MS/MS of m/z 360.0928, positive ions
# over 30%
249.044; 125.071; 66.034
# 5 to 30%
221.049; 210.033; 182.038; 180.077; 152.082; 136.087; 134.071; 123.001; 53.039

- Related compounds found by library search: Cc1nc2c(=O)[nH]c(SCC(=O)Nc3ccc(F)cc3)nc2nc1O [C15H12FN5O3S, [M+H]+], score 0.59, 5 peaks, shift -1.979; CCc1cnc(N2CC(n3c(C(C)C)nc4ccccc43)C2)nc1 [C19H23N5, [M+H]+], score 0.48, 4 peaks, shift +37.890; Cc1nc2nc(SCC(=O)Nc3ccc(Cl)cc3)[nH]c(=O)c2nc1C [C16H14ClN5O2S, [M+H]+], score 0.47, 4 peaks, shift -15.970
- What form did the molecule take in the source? [M+H]+
- Candidate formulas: C17H20Cl2FNO2 (0.0 ppm), C14H8F3N9 (+0.1 ppm), C16H14FN5O2S (+0.8 ppm), C19H13N5OS (+4.0 ppm), C11H20ClF5NO2P (+4.1 ppm); 52 CHNOPSFCl formulas within 5 ppm
- Top-ranked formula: C16H14FN5O2S
- Precursor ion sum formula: C16H15FN5O2S+
- Can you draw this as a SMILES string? O=C(CSc1nc2nc(C)c(C)nc2c(=O)[nH]1)Nc1ccc(F)cc1
- MS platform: Orbitrap ID-X, MSn scans merged into one pseudo-MS2
- CE: stepped or merged NCE 15/20/40/60
